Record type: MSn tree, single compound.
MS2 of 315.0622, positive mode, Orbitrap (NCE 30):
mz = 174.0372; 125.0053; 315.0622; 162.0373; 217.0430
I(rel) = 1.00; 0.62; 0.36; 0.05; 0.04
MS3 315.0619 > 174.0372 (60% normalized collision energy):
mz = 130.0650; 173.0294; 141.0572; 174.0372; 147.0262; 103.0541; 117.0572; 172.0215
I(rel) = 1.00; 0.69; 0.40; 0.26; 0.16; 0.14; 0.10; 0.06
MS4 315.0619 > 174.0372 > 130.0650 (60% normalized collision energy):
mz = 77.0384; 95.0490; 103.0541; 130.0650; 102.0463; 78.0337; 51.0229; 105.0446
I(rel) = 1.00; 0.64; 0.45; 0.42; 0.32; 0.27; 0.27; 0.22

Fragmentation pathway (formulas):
C16H15N2OS2+ -(C6H7NOS)-> C10H8NS+ -(CS)-> C9H8N+
ADDUCT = [M+H]+
FORMULA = C16H14N2OS2
SMILES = Cc1ccc(C(=O)NCc2cccnc2-c2ccsc2)s1
